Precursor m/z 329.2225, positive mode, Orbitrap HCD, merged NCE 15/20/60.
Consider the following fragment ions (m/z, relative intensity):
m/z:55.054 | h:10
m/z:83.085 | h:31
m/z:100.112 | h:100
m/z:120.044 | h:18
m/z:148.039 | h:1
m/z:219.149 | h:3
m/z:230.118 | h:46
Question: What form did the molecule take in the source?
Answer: [M+H]+
Question: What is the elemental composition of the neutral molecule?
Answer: C20H28N2O2
Question: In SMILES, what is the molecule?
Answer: CC1CCN(C(=O)c2ccccc2NC(=O)C2CCCCC2)CC1
